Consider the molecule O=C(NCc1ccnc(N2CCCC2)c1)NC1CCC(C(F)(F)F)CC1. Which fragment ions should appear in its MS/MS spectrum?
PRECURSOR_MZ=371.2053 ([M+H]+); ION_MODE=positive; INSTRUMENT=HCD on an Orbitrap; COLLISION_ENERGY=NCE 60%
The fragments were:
Major, > 30 %: 204.1130 | Moderate, 5–30 %: 162.0661,202.0973 | Minor, ≤ 5 %: 178.1339,161.1073
